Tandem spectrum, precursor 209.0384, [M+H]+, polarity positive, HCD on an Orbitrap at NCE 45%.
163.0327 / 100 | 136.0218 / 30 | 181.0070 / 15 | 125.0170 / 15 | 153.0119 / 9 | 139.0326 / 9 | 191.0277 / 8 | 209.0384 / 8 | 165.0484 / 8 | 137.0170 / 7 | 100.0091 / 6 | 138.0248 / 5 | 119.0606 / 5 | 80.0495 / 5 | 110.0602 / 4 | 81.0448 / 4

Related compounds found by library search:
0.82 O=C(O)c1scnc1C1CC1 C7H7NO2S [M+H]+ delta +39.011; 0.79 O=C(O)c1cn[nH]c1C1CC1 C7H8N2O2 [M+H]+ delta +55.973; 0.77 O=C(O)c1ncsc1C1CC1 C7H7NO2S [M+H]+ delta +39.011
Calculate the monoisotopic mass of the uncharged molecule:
208.0306
Assigned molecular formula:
C9H8N2O2S
Output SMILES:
O=C(O)c1c(C2CC2)nc2sccn12
